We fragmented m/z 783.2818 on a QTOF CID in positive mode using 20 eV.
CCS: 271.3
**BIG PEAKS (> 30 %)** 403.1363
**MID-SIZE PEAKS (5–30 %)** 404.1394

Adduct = [2M+Na]+
Formula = C18H19F3N4O2
Rdbe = 10
